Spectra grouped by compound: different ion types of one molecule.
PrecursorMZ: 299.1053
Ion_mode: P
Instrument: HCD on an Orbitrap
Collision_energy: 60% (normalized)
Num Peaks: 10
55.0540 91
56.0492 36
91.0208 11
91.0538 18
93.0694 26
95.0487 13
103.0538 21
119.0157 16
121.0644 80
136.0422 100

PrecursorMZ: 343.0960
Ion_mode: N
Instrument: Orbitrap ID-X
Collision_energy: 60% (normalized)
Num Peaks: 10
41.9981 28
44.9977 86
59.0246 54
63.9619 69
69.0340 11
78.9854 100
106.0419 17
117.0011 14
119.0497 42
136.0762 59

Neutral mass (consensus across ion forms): 298.0980 from 299.1053 as [M+H]+; 298.0978 from 343.0960 as [M+HCOO]-
formula: C13H18N2O4S
fragments: from the [M+HCOO]- precursor, 136.0762 C8H10NO-; 119.0497 C8H7O-; 78.9854 CH3O2S-; 63.9619 O2S-; 59.0246 CH3N2O-
smiles: O=C(NCCc1ccc(O)cc1)NC1CCS(=O)(=O)C1
